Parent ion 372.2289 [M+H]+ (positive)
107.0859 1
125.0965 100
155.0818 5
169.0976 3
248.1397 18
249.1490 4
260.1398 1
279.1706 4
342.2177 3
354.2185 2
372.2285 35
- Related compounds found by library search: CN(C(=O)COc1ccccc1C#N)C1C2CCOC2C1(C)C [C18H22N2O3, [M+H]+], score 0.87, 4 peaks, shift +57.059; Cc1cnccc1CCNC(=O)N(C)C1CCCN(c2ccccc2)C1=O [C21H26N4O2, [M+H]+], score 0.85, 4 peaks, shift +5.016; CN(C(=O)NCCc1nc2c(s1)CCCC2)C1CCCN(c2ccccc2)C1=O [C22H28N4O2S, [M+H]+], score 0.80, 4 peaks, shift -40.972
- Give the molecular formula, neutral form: C21H29N3O3
- What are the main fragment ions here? 279.1706 C15H23N2O3+; 248.1397 C13H18N3O2+; 155.0818 C7H11N2O2+; 125.0965 C8H13O+
- Structure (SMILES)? C=C(C)C1OCCC1CNC(=O)N(C)C1CCCN(c2ccccc2)C1=O
- Instrument: Bruker timsTOF Pro 2
- Energy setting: 20 eV
- CCS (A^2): 182.3
